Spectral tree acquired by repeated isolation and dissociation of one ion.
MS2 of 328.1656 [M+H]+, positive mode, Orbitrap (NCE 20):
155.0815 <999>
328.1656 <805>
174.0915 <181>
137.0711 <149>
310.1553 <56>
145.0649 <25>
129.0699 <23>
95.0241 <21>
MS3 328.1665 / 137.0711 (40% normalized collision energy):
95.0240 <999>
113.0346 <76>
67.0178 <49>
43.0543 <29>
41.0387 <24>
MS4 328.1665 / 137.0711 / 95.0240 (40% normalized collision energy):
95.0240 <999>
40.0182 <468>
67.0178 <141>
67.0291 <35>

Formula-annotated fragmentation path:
C18H22N3O3+, minus C11H13NO2 gives C7H9N2O+, minus C3H6 gives C4H3N2O+
- State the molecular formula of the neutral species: C18H21N3O3
- Annotation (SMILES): CC(C)n1ccc(C(=O)N2CC(C(=O)O)C(c3ccccc3)C2)n1
